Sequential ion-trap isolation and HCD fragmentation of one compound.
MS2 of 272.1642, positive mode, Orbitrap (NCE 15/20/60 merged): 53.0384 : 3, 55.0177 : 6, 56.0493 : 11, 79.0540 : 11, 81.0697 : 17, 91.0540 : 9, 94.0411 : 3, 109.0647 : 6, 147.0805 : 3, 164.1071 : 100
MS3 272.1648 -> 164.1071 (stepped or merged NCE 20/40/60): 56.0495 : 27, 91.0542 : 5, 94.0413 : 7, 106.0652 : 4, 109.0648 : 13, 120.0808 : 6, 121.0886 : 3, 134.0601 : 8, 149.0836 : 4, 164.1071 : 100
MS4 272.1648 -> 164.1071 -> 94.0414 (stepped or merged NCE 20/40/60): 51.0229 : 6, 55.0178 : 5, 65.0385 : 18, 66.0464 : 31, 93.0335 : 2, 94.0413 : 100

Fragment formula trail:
C17H22NO2+ -(C7H8O)-> C10H14NO+ -(C4H8N)-> C6H6O+
What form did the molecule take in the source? [M+H]+
Candidate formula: C17H21NO2
Structure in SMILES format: COc1ccc(C2(NC(=O)C3CC3C3CC3)CC2)cc1
